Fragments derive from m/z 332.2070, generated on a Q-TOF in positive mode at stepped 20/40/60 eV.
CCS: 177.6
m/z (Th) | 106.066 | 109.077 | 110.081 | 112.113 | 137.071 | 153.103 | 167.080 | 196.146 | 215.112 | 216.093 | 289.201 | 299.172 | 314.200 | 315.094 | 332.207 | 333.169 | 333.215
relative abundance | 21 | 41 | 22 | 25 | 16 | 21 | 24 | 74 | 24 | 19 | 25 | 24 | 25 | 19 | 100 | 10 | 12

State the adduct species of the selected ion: [M+H]+. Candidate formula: C17H25N5O2. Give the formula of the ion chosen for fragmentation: C17H26N5O2+. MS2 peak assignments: 196.146 C10H18N3O+; 112.113 C7H14N+; 109.077 C6H9N2+. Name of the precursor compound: 2-(1-{[3-(1,5-dimethyl-1H-pyrazol-4-yl)-1,2-oxazol-5-yl]methyl}azepan-4-yl)acetamide. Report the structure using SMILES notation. Cc1c(-c2cc(CN3CCCC(CC(N)=O)CC3)on2)cnn1C.
